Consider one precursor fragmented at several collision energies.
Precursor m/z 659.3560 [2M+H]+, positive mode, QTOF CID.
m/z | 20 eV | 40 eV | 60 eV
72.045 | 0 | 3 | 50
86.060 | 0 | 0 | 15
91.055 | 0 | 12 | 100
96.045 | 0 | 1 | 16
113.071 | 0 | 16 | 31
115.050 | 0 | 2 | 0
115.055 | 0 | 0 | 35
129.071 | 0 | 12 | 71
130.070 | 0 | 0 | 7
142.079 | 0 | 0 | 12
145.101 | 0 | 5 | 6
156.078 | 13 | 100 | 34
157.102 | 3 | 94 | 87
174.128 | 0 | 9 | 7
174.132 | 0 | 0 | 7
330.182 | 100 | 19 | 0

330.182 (C18H24N3O3+) rules the low-energy spectrum, and 91.055 (C7H7+) rules the high-energy one.
{"fragments": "330.182 C18H24N3O3+; 157.102 C12H13+; 156.078 C6H10N3O2+; 142.079 C11H10+; 129.071 C10H9+; 115.055 C9H7+; 113.071 C5H9N2O+; 96.045 C5H6NO+", "formula": "C18H23N3O3", "smiles": "N(C(=O)Nc1c(C)noc1C)C(c1ccccc1)C1(CO)CCC1", "name": "3-(3,5-dimethyl-1,2-oxazol-4-yl)-1-{[1-(hydroxymethyl)cyclobutyl](phenyl)methyl}urea"}
